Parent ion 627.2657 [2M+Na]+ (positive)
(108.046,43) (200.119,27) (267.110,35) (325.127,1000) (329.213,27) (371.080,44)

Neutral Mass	302.1379
Formula	C15H18N4O3
Fragments	325.127 C15H18N4NaO3+, 108.046 C6H6NO+
Groups	amide, piperidine, furan
Name	5-[1-(2-cyclopropylfuran-3-carbonyl)piperidin-3-yl]-1,3,4-oxadiazol-2-amine
Smiles	Nc1nnc(C2CCCN(C(=O)c3ccoc3C3CC3)C2)o1
Instrument	Bruker timsTOF Pro 2
Collision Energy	60 eV
Ccs	240.8
